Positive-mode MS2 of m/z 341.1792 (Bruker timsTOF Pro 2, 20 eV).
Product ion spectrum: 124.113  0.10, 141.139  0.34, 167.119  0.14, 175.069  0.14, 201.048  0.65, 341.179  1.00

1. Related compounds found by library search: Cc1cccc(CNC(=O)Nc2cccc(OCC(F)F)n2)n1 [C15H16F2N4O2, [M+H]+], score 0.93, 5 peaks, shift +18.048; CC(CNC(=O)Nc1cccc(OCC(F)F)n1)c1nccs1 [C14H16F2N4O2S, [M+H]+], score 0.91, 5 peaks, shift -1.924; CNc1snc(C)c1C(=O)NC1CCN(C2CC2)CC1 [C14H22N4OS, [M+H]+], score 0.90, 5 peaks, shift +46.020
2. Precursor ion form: [M+H]+
3. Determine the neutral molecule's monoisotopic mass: 340.1711
4. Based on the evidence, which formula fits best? C16H22F2N4O2
5. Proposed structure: O=C(Nc1cccc(OCC(F)F)n1)NC1CCN(C2CC2)CC1
